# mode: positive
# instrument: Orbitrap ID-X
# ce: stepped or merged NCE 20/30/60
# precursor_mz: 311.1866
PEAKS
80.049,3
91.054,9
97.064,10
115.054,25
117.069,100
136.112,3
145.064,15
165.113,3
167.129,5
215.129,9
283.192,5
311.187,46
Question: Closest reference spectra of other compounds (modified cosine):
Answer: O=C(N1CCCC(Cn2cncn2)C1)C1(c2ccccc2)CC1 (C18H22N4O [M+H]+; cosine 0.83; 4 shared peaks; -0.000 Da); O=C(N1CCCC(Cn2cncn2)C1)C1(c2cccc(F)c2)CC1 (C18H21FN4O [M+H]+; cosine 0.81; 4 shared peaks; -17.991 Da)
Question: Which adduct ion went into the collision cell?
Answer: [M+H]+
Question: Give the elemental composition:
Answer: C18H22N4O
Question: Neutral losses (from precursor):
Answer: CO (carbon monoxide) to 283.192
Question: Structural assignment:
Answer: Cc1nc(C2CCN(C(=O)C3(c4ccccc4)CC3)CC2)n[nH]1
